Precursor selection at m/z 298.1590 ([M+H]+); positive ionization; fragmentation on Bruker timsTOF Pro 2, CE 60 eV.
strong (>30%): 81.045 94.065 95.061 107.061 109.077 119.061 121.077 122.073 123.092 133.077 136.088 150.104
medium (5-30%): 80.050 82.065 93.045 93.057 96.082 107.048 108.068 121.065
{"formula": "C14H23N3O2S", "name": "5-(2-cyclobutylethanesulfonyl)-1-methyl-1H,4H,5H,6H,7H,8H-pyrazolo[4,3-c]azepine", "smiles": "Cn1ncc2c1CCCN(S(=O)(=O)CCC1CCC1)C2"}
